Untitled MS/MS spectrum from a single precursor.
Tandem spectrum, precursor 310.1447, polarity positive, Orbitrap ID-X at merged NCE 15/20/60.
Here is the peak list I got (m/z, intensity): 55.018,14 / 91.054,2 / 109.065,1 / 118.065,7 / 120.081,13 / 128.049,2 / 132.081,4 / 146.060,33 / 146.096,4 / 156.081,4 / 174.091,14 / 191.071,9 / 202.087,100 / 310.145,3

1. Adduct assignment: [M+H]+
2. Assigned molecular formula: C19H19NO3
3. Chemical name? 4-methylphenyl 4-(2,3-dihydro-1H-indol-1-yl)-4-oxobutanoate
4. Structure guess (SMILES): Cc1ccc(OC(=O)CCC(=O)N2CCc3ccccc32)cc1
